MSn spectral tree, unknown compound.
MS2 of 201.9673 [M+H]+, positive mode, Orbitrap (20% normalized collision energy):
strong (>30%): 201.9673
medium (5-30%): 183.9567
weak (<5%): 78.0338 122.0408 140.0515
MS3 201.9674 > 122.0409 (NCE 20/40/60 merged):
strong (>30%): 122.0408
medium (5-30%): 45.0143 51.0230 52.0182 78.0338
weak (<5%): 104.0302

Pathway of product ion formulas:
C5H6BBrNO2+ -(BrH)-> C5H5BNO2+
1. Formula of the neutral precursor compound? C5H5BBrNO2
2. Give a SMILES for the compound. OB(O)c1ccc(Br)nc1
